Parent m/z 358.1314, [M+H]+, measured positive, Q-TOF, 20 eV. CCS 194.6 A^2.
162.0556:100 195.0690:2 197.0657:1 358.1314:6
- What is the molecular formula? C19H20ClN3O2
- What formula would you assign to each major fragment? 162.0556 C9H8NO2+
- For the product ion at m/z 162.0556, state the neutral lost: C10H13ClN2
- SMILES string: O=C1COc2ccc(CN3CCN(c4ccc(Cl)cc4)CC3)cc2N1
